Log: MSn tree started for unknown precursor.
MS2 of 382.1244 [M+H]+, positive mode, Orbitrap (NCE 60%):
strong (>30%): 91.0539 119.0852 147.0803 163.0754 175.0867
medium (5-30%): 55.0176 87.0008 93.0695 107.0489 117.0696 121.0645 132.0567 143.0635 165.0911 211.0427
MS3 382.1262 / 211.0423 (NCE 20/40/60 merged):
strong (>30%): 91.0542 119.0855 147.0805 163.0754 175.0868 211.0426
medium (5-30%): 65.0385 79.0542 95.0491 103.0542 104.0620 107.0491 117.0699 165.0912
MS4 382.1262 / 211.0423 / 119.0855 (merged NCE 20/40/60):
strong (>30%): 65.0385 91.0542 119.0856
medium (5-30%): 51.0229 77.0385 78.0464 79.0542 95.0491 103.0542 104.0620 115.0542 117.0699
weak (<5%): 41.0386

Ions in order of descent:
C17H24N3O3S2+, minus C7H13N3S gives C10H11O3S+, minus CO3S gives C9H11+
FORMULA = C17H23N3O3S2
SMILES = CC1(C)Cc2cc(S(=O)(=O)NCc3nnc(C(C)(C)C)s3)ccc2O1
